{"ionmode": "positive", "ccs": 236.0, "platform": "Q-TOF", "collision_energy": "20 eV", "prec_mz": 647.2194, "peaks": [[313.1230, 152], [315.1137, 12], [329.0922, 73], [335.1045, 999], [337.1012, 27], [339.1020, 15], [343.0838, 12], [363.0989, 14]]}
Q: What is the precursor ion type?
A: [2M+Na]+
Q: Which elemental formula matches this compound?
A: C14H20N2O4S
Q: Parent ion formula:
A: C28H40N4NaO8S2+
